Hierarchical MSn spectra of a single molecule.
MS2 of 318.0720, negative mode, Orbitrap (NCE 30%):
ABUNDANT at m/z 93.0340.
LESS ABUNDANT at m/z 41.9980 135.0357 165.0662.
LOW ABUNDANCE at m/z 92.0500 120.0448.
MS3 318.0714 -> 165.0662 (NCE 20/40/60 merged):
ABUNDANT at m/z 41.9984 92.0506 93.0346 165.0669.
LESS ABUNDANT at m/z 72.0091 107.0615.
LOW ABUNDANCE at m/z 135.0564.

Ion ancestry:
C15H13FN3O2S- -(C7H4FNS)-> C8H9N2O2-
What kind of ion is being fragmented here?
[M-H]-
What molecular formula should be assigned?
C15H14FN3O2S
Name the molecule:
N-(4-fluorophenyl)-2-(phenoxyacetyl)hydrazinecarbothioamide
Propose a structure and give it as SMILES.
O=C(COc1ccccc1)NNC(=S)Nc1ccc(F)cc1
